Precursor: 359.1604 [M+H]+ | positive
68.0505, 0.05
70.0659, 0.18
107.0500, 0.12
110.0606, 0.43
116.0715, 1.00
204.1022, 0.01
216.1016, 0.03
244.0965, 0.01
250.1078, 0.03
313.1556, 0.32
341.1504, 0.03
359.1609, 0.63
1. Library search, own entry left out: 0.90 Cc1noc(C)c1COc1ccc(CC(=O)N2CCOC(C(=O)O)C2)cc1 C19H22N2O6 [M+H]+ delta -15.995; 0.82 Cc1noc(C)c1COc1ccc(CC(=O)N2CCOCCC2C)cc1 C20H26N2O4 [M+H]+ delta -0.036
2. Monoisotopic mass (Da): 358.1529
3. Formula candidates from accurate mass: C19H22N2O5 (+0.7 ppm), C17H27FN2OS2 (-4.9 ppm), C10H27N6O4PS (-5.8 ppm); 76 CHNOPSFCl formulas within 10 ppm
4. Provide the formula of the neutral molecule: C19H22N2O5
5. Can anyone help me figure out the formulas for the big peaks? 313.1556 C18H21N2O3+; 116.0715 C5H10NO2+; 110.0606 C6H8NO+
6. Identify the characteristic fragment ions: 107.0500 = hydroxybenzyl, 70.0659 = pyrrolinium (proline/pyrrolidine immonium)
7. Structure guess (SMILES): c1(COc2ccc(CC(=O)N3CCCC3C(=O)O)cc2)c(C)noc1C
8. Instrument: Bruker timsTOF Pro 2
9. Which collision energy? stepped 20/40/60 eV
10. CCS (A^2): 170.0
